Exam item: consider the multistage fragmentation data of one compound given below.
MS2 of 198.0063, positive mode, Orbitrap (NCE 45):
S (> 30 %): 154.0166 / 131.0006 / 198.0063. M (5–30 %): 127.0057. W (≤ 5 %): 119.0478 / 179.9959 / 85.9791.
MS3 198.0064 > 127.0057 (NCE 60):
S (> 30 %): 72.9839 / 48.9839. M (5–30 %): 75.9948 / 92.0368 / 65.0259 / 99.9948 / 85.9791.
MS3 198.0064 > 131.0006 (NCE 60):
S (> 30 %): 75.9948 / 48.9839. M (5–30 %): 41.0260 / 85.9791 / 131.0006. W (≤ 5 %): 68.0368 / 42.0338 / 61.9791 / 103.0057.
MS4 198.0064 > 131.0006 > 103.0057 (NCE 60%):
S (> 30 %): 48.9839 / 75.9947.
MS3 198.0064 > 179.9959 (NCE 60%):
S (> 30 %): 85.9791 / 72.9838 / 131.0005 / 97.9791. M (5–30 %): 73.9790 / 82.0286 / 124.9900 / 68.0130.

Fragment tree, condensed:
C7H5ClN3O2+ -(H2O)-> C7H3ClN3O+
adduct	[M+H]+
formula	C7H4ClN3O2
name	6-chloroimidazo[1,2-a]pyrimidine-3-carboxylic acid
smiles	O=C(O)c1cnc2ncc(Cl)cn12
